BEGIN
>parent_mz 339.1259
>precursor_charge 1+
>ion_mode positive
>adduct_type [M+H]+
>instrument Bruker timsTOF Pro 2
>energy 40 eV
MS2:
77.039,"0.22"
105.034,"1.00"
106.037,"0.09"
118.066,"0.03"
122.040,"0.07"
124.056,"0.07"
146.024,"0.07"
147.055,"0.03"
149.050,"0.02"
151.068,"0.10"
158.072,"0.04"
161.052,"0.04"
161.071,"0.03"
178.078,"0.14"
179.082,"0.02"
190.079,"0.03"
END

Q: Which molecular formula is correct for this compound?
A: C18H15FN4O2
Q: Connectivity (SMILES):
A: O=C(CNC(=O)c1ccccc1)Nc1cnn(-c2ccccc2F)c1
